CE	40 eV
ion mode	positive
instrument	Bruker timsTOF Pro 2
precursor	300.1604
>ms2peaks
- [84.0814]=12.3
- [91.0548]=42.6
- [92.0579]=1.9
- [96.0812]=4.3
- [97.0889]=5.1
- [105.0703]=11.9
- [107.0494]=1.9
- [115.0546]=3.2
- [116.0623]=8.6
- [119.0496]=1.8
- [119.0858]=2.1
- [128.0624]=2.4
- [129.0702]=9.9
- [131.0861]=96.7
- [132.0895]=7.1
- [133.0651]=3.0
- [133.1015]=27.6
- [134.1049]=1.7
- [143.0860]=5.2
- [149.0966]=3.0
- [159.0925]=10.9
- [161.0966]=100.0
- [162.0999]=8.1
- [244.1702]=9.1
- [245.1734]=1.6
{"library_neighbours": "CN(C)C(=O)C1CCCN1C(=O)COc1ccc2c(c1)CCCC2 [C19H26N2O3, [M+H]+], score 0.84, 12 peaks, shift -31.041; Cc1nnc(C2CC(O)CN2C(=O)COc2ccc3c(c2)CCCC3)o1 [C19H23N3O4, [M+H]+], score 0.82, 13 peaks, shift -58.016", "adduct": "[M+H-H2O]+", "candidate_formulas": "C10H25ClFN5O3 (+2.2 ppm), C18H23NO4 (+3.1 ppm), C16H28FNS2 (-3.3 ppm), C13H24ClN5O2 (+5.8 ppm); 26 CHNOPSFCl formulas within 10 ppm", "formula": "C18H23NO4", "fragments": "161.0966 C11H13O+; 131.0861 C10H11+; 91.0548 C7H7+", "smiles": "N1(C(=O)C2(Cc3ccccc3)CCC2)CCOC(CC(=O)O)C1", "name": "2-[4-(1-benzylcyclobutanecarbonyl)morpholin-2-yl]acetic acid"}
